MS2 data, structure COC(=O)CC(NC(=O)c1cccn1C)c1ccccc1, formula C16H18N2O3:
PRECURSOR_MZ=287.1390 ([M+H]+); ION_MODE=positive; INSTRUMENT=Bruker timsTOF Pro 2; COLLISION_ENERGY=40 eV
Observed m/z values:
big peaks (>30%): 108.0447 [C6H6NO+], 121.0652 [C8H9O+]. mid-size peaks (5-30%): 80.0495 [C5H6N+], 82.0654 [C5H8N+], 91.0543 [C7H7+]. small peaks (<5%): 77.0384 [C6H5+], 125.0713 [C6H9N2O+].
Ion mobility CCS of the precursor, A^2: 166.1
